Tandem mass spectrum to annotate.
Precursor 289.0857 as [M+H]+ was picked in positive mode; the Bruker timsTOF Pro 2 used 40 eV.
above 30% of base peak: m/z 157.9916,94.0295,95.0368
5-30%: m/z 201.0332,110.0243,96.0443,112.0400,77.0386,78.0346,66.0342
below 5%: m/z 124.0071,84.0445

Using [M+H]+, the arithmetic 289.0857 - 1.0073 gives 288.0784 Da for M.
54 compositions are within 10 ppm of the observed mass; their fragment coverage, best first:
C11H16N2O5S +1.5 ppm, 100%
C11H14ClFN4O2 -1.8 ppm, 100%
C13H13N4O2P +2.8 ppm, 100%
C7H10ClFN10 +7.6 ppm, 100%
C9H10F2N6O3 +0.6 ppm, 94%
Tie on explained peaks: C11H16N2O5S vs C13H13N4O2P. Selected C11H16N2O5S at +1.5 ppm, RDBE 5.
Explained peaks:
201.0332 C7H9N2O3S+, loss of C4H8O2
157.9916 C5H4NO3S+, loss of C6H13NO2
96.0443 C5H6NO+, loss of C6H11NO4S
95.0368 C5H5NO+, loss of C6H12NO4S
94.0295 C5H4NO+, loss of C6H13NO4S
Fragment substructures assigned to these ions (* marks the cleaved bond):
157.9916 *Oc1ccc(S(*)(=O)=O)cn1
96.0443 *Oc1ccc(*)cn1
95.0368 *Oc1ccc(*)cn1
94.0295 *Oc1ccc(*)cn1
The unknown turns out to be 3-(N-methyl-6-ethoxypyridine-3-sulfonamido)propanoic acid; its formula is C11H16N2O5S and its SMILES is CCOc1ccc(S(=O)(=O)N(C)CCC(=O)O)cn1.
